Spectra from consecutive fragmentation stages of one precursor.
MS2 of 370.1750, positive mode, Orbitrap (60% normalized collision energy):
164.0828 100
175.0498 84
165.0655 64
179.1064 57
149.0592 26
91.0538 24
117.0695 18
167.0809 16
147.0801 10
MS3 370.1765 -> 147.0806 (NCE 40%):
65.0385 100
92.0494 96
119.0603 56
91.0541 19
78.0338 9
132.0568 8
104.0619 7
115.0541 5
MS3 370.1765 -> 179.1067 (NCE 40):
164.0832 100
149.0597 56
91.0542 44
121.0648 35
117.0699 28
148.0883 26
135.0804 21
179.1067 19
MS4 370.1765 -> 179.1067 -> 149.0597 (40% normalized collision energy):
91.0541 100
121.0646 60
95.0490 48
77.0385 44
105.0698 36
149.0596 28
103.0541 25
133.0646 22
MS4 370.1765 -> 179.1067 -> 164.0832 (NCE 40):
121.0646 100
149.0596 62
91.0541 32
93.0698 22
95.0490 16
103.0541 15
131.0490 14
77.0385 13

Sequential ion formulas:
C20H24N3O4+ -(C10H13N3O3)-> C10H11O+
C20H24N3O4+ -(C9H9N3O2)-> C11H15O2+ -(C2H6)-> C9H9O2+
C20H24N3O4+ -(C9H9N3O2)-> C11H15O2+ -(CH3)-> C10H12O2+
- Adduct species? [M+H]+
- Neutral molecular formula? C20H23N3O4
- Predicted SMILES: COc1cc(C)c(C(C)NC(=O)c2ccc3[nH]c(=O)n(C)c3c2)cc1OC
